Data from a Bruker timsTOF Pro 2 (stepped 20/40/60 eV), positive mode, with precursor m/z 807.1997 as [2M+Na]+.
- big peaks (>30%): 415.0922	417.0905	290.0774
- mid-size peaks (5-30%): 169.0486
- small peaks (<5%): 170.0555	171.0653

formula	C21H17ClN4O2
smiles	c1cc(Cl)ccc1COc1ccccc1C(=O)NCc1nnc2ccccn12
name	2-[(4-chlorophenyl)methoxy]-N-({[1,2,4]triazolo[4,3-a]pyridin-3-yl}methyl)benzamide
